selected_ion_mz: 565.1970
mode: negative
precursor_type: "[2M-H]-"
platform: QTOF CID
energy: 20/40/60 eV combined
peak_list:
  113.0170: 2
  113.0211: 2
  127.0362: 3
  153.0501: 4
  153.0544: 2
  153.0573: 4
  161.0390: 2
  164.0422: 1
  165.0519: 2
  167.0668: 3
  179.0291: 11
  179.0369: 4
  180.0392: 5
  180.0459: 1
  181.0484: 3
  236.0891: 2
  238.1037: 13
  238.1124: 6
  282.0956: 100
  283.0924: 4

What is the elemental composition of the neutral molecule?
C14H15F2NO3
Functional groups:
carboxylic acid; amide; benzene ring; aryl fluoride
SMILES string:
C(=O)(O)CN(CC)C(=O)C1CC1c1ccc(F)c(F)c1
